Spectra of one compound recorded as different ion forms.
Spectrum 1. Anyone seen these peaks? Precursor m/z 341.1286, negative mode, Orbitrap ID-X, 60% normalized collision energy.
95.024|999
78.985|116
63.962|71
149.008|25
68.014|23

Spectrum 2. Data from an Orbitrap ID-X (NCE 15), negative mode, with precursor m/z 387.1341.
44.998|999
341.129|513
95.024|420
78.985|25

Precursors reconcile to 342.1359 from 341.1286 as [M-H]-, 342.1359 from 387.1341 as [M+HCOO]-.
Formula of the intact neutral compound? C14H22N4O4S. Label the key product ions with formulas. from the [M+HCOO]- precursor, 341.129 C14H21N4O4S-; 95.024 C4H3N2O-. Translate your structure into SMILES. CN(CC(=O)NC1CCC(Oc2ncccn2)CC1)S(C)(=O)=O.
